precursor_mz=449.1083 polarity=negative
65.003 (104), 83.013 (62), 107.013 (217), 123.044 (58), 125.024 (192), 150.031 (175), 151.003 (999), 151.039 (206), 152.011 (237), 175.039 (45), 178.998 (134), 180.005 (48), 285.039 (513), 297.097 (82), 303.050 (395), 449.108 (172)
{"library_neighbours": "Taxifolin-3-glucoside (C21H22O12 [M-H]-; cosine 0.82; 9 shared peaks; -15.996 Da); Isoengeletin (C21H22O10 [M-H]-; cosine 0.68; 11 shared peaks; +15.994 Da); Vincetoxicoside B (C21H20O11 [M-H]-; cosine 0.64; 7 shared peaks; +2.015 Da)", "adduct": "[M-H]-", "candidate_formulas": "C16H29Cl2FN2O5S (-0.6 ppm), C21H22O11 (-1.4 ppm), C24H20FN2O4P (+2.5 ppm); 167 CHNOPSFCl formulas within 5 ppm", "formula": "C21H22O11", "fragments": "303.050 C15H11O7-; 285.039 C15H9O6-; 152.011 C7H4O4-; 151.003 C7H3O4-; 107.013 C6H3O2-", "class": "Flavonoids / Flavonoid glycosides", "smiles": "CC1OC(OC2C(=O)c3c(O)cc(O)cc3OC2c2ccc(O)c(O)c2)C(O)C(O)C1O", "reported_from": "Smilax glabra, Vitis vinifera, among others", "instrument": "Orbitrap ID-X", "collision_energy": "NCE 20/30/60 merged"}
